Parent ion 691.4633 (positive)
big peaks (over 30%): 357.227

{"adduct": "[2M+Na]+", "formula": "C18H30N4O2", "rdbe": "6", "instrument": "Bruker timsTOF Pro 2", "collision_energy": "20/40/60 eV combined", "ccs": "262.4"}
